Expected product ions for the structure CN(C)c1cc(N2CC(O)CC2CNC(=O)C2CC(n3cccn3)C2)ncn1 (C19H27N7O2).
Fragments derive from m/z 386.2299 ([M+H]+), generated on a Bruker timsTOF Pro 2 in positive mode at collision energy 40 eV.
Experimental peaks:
major (> 30 %): 149.0717,221.1406
moderate (5–30 %): 121.0764,139.0984,181.1091,203.1301,368.2201,386.2299
minor (≤ 5 %): 151.0983,220.1559,238.1664,292.1779
